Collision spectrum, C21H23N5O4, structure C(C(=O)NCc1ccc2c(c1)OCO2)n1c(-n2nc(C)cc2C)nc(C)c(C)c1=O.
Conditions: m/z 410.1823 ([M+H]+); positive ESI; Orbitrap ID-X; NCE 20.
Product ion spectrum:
Mass          Abundance [%]
===========================
410.1818      100
135.0438      62
259.1186      29
219.1238      6
231.1238      3
